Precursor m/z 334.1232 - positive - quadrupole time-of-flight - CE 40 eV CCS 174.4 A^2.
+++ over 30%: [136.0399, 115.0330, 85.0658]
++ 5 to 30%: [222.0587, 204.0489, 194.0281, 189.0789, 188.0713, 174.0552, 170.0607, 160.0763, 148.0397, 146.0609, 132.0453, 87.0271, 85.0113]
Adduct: [M+H]+
Neutral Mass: 333.1147
Formula: C16H19N3O3S
Fragments: 189.0789 C11H11NO2+; 188.0713 C11H10NO2+; 170.0607 C11H8NO+; 146.0609 C9H8NO+; 136.0399 C7H6NO2+; 132.0453 C8H6NO+; 115.0330 C4H7N2S+; 85.0658 C5H9O+
Smiles: CCc1nnsc1C(=O)Nc1cccc(OCC2CCCO2)c1
